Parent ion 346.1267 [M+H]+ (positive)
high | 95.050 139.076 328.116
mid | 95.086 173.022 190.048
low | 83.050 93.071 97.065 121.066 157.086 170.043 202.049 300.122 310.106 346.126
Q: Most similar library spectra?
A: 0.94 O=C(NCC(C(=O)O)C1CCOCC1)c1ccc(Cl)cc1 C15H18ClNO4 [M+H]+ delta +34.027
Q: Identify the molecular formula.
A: C16H18F3NO4
Q: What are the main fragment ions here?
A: 328.116 C16H17F3NO3+; 190.048 C8H7F3NO+; 173.022 C8H4F3O+; 95.086 C7H11+
Q: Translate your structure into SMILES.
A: O=C(NCC(C(=O)O)C1CCOCC1)c1ccccc1C(F)(F)F
Q: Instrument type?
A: Bruker timsTOF Pro 2
Q: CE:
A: 20 eV
Q: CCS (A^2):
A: 171.8
